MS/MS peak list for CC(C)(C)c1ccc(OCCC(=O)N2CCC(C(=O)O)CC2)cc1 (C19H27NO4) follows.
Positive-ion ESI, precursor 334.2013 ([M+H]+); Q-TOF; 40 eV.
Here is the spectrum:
184.097[100] 130.087[58] 112.077[45] 128.072[34] 156.066[31] 84.081[31] 149.061[28] 110.061[26]
CCS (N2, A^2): 192.8
